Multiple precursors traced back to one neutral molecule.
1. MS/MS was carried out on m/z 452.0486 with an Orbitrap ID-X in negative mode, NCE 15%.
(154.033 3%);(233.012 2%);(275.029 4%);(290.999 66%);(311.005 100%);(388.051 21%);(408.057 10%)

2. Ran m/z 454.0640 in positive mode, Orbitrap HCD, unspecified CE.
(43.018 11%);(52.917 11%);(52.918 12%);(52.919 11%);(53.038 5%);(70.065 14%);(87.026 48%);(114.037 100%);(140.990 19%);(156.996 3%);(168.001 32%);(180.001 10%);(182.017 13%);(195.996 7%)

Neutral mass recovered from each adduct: 453.0559 from 452.0486 as [M-H]-; 453.0567 from 454.0640 as [M+H]+.
Formula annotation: C19H17ClFN3O5S
List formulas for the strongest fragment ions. from the [M-H]- precursor, 408.057 C18H16ClFN3O3S-; 388.051 C18H12ClFN3O4-; 290.999 C13H5ClFN2O3-; 154.033 C7H8NOS-
Structure, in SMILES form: c1(F)cccc(Cl)c1-c1noc(C)c1C(=O)NC1C(=O)N2C1SC(C)(C)C2C(=O)O
State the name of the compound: Flucloxacillin
